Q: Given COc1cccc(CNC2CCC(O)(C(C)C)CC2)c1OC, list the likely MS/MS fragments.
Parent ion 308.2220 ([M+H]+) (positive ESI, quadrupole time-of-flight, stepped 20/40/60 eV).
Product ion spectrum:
91.055 | 18 C7H7+; 121.066 | 2 C8H9O+; 123.081 | 2 C8H11O+; 135.045 | 34 C8H7O2+; 136.053 | 100 C8H8O2+; 151.077 | 57 C9H11O2+; 290.212 | 39 C18H28NO2+; 308.222 | 31 C18H30NO3+
